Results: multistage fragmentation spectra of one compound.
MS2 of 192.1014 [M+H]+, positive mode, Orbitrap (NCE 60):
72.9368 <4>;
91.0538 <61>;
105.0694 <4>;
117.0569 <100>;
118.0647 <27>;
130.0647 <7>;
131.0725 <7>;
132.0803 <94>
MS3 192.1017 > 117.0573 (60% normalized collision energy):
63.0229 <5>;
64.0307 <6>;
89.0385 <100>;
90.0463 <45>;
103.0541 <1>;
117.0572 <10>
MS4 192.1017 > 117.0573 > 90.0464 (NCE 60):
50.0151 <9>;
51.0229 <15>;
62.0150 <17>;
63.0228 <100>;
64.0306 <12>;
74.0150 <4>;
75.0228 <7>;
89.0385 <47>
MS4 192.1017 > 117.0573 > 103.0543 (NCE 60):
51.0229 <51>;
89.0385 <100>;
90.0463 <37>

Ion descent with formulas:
C11H14NO2+ -(C3H7O2)-> C8H7N+ -(CHN)-> C7H6+
C11H14NO2+ -(C3H7O2)-> C8H7N+ -(N)-> C8H7+
{"formula": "C11H13NO2", "smiles": "CN1CC(CC(=O)O)c2ccccc21", "name": "2-(1-methyl-2,3-dihydro-1H-indol-3-yl)acetic acid"}
